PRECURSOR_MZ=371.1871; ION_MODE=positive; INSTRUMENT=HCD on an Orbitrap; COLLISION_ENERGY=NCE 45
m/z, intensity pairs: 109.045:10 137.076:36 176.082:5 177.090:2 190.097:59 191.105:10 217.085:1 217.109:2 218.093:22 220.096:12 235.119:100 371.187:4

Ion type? [M+H]+. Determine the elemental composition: C20H23FN4O2. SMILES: Cc1nc2c(c(C)c1CC(=O)NC(C)(C)c1ccc(F)cc1)c(=O)[nH]n2C.
